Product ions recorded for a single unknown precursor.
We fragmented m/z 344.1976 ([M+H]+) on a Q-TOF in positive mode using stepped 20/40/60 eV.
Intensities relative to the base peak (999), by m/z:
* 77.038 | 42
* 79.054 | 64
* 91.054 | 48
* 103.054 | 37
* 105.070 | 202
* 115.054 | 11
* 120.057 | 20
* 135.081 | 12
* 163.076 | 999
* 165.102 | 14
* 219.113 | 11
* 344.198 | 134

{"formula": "C19H25N3O3", "smiles": "COc1c(C)cc(C(=O)NC2CCC(Cc3nnc(C)o3)C2)cc1C"}
